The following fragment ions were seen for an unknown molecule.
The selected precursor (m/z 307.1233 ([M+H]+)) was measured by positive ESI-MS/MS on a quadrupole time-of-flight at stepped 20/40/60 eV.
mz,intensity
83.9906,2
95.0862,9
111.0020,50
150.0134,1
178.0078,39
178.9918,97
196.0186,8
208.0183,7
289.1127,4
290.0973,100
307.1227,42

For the [M+H]+ case the neutral comes to 307.1233 - 1.0073 = 306.1160 Da.
formula_candidates=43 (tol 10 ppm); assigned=C14H18N4O2S; error=+3.2 ppm; rdbe=8
Proposed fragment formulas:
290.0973 C14H16N3O2S+, loss of ammonia (H3N)
289.1127 C14H17N4OS+, loss of water (H2O)
208.0183 C8H6N3O2S+, loss of C6H13N
196.0186 C7H6N3O2S+, loss of C7H13N
178.9918 C7H3N2O2S+, loss of C7H16N2
178.0078 C7H4N3OS+, loss of C7H15NO
95.0862 C7H11+, loss of C7H8N4O2S
Top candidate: N-[2-(aminomethyl)cyclohexyl]-5-oxo-5H-[1,3]thiazolo[3,2-a]pyrimidine-6-carboxamide, C14H18N4O2S, SMILES NCC1CCCCC1NC(=O)c1cnc2sccn2c1=O
